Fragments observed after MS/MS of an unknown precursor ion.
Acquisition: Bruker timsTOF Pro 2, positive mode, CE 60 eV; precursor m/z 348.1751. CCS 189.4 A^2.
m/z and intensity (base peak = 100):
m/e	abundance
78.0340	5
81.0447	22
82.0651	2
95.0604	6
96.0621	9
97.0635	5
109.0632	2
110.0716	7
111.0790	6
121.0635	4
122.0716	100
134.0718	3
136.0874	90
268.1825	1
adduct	[M+H]+
formula	C18H25N3O2S
smiles	Cc1ccc(C(C)(C)C)cc1S(=O)(=O)Cc1nnc(C2CC2)n1C
name	3-[(5-tert-butyl-2-methylbenzenesulfonyl)methyl]-5-cyclopropyl-4-methyl-4H-1,2,4-triazole
